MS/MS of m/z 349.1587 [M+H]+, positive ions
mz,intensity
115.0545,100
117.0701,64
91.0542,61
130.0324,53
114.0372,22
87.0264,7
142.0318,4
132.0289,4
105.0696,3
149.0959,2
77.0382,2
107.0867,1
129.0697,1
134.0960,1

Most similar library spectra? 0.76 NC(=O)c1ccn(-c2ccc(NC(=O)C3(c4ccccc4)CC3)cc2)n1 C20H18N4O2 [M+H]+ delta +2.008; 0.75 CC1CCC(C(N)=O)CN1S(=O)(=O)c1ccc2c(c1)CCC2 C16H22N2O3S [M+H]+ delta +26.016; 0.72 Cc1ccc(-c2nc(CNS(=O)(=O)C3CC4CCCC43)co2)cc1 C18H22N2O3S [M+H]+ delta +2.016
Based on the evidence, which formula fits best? C18H24N2O3S
Molecular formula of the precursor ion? C18H25N2O3S+
Which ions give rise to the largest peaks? 142.0318 C6H8NOS+; 130.0324 C5H8NOS+; 117.0701 C9H9+; 115.0545 C9H7+; 114.0372 C5H8NS+
Does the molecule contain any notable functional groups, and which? amide; methoxy; benzene ring; thiazole
Can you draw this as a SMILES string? COCC(C)(NC(=O)CCn1c(C)c(C)sc1=O)c1ccccc1
Exam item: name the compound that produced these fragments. 3-(4,5-dimethyl-2-oxo-2,3-dihydro-1,3-thiazol-3-yl)-N-(1-methoxy-2-phenylpropan-2-yl)propanamide
Which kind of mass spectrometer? Bruker timsTOF Pro 2
Which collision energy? 60 eV
CCS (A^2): 181.8
